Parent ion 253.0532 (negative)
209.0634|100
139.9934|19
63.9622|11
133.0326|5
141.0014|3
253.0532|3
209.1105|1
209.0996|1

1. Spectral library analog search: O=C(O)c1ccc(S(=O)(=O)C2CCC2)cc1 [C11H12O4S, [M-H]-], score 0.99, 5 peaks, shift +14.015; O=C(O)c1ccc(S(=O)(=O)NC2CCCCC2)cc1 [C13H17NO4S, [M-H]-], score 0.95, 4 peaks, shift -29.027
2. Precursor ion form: [M-H]-
3. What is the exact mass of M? 254.0613
4. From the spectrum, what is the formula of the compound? C12H14O4S
5. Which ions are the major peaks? 209.0634 C11H13O2S-; 141.0014 C6H5O2S-; 139.9934 C6H4O2S-; 133.0326 C5H9O2S-; 63.9622 O2S-
6. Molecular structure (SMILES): O=C(O)c1ccc(S(=O)(=O)C2CCCC2)cc1
7. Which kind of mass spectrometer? Orbitrap ID-X
8. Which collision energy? NCE 30%
